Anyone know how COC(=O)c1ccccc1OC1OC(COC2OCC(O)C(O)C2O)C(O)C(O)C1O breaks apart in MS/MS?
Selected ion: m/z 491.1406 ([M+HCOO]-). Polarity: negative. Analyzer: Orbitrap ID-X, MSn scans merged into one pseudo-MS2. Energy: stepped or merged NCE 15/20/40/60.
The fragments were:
41.003:8 43.019:5 44.998:6 55.019:8 59.014:78 71.014:56 73.029:6 85.029:10 89.024:26 97.029:5 101.024:6 121.029:6 125.024:17 131.035:12 149.045:19 151.040:41 191.055:6 293.086:100
